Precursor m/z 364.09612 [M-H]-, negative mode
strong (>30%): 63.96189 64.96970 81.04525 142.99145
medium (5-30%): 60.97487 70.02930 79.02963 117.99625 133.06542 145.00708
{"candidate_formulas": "C10H24ClN3O7S (+2.9 ppm), C16H19N3O5S (-3.1 ppm), C10H17F2N9S2 (+4.8 ppm); 55 CHNOPSFCl formulas within 5 ppm", "formula": "C16H19N3O5S", "precursor_ion": "C16H18N3O5S-", "fragments": "145.00708 C4H5N2O2S-; 142.99145 C4H3N2O2S-; 133.06542 C9H9O-; 117.99625 C3H4NO2S-; 81.04525 C4H5N2-; 79.02963 C4H3N2-; 64.96970 HO2S-; 63.96189 O2S-", "groups": "carboxylic acid, methoxy, sulfonamide, benzene ring, pyrrolidine, pyrazole", "smiles": "COc1cccc(C2CCCN2S(=O)(=O)c2cnn(CC(=O)O)c2)c1", "instrument": "Orbitrap ID-X", "collision_energy": "NCE 60"}
